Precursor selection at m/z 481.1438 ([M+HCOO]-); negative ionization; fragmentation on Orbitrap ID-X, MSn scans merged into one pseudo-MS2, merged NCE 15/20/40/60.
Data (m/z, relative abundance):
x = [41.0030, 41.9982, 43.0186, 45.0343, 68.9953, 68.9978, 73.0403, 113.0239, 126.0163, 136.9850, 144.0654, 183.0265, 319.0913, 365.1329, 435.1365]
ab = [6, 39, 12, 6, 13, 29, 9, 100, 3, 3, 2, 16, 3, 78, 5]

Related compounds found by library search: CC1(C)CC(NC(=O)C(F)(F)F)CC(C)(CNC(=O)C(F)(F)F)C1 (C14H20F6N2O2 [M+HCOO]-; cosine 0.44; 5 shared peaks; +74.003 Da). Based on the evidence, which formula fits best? C18H23F3N2O7. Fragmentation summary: 365.1329 C15H20F3N2O5-; 113.0239 C5H5O3-; 41.9982 CNO-. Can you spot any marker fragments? 41.9982 = cyanate. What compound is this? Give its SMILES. CCOC(=O)C1C(c2cc(OC)c(OC)c(OC)c2)NC(=O)N(C)C1(O)C(F)(F)F.
